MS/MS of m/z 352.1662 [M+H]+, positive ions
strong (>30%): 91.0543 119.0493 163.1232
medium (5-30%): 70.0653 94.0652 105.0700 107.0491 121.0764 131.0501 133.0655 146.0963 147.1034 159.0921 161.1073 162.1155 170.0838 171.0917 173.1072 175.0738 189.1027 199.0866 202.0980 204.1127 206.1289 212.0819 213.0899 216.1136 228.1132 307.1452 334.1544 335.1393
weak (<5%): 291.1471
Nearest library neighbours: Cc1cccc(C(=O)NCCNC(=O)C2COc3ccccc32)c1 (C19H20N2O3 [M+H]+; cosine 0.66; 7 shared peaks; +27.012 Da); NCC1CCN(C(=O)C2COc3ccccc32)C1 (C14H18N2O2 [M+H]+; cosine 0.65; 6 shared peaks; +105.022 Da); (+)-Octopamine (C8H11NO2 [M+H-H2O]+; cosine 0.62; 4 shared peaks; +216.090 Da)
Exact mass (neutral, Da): 351.1583
Formula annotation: C20H21N3O3
Assign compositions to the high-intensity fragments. 163.1232 C10H15N2+; 119.0493 C8H7O+; 91.0543 C7H7+
Which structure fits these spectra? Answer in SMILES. NC(=O)c1ccc(N2CCCC2)c(NC(=O)C2Cc3ccccc3O2)c1
MS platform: Bruker timsTOF Pro 2
CE: 40 eV
Collision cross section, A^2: 186.9
